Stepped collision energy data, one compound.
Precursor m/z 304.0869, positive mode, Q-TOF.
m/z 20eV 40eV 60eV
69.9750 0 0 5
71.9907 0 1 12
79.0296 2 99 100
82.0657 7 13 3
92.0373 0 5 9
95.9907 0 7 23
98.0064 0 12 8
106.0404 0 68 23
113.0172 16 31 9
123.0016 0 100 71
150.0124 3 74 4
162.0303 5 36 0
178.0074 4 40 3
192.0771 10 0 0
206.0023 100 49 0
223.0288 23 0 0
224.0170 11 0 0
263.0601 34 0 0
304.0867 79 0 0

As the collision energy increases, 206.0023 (C8H4N3O2S+) gives way to 79.0296 (C4H3N2+) as the dominant ion.
Q: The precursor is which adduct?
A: [M+H]+
Q: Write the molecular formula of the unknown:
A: C13H13N5O2S
Q: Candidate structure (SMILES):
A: CCC(CC#N)NC(=O)c1coc(Sc2ncccn2)n1
Q: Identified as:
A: N-(1-cyanobutan-2-yl)-2-(pyrimidin-2-ylsulfanyl)-1,3-oxazole-4-carboxamide
